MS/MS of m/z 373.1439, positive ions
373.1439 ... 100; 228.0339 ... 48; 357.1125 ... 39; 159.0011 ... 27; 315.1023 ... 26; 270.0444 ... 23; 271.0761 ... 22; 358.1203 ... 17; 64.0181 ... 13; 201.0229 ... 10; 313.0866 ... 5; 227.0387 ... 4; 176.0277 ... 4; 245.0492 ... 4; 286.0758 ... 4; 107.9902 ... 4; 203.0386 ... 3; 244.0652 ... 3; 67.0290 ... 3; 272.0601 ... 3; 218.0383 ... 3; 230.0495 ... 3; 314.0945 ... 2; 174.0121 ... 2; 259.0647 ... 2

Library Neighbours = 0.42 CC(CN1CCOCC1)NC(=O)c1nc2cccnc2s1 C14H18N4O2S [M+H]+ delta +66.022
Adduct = [M+H]+
Formula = C17H20N6O2S
Neutral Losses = CH3 (a methyl radical) to 358.1203
Smiles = CC(C)(O)c1cc2nc(-c3cnc(N)nc3)nc(N3CCOCC3)c2s1
Instrument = Orbitrap ID-X, MSn scans merged into one pseudo-MS2
Collision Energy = merged NCE 20/40/60
